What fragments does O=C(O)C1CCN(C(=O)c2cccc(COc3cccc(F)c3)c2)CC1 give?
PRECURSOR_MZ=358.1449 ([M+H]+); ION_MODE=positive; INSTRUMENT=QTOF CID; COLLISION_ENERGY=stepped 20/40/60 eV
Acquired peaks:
Dominant (over 30%):
229.067 [C14H10FO2+], 358.145 [C20H21FNO4+], 118.042, 90.047 [C7H6+]
Intermediate (5 to 30%):
119.050, 91.054 [C7H7+], 89.039, 246.113
Minor (up to 5%):
112.076 [C6H10NO+]
Ion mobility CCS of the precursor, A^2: 183.1
